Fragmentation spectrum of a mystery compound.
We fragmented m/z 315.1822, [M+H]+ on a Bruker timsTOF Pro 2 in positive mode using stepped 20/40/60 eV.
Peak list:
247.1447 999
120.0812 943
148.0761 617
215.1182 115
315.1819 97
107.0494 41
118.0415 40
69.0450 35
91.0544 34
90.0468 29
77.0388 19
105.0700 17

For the [M+H]+ case the neutral comes to 315.1822 - 1.0073 = 314.1749 Da.
Got 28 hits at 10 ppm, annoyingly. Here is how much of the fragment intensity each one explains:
C10H22N10S -0.1 ppm, 72%
C17H22N4O2 +2.1 ppm, 100%
C12H23ClN8 +4.8 ppm, 99%
C10H19FN10O +7.0 ppm, 65%
Most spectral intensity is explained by C17H22N4O2; it sits at +2.1 ppm with RDBE 9.
MS2 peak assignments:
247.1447 C14H19N2O2+, loss of C3H4N2
215.1182 C13H15N2O+, loss of C4H8N2O
148.0761 C9H10NO+, loss of C8H13N3O
120.0812 C8H10N+, loss of C9H13N3O2
107.0494 C7H7O+, loss of C10H16N4O
91.0544 C7H7+, loss of C10H16N4O2; benzyl/tropylium
69.0450 C3H5N2+, loss of C14H18N2O2
The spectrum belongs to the C17H22N4O2 compound C(=O)(NC)c1ccc(CN2CC(OC)CC2c2ncc[nH]2)cc1.
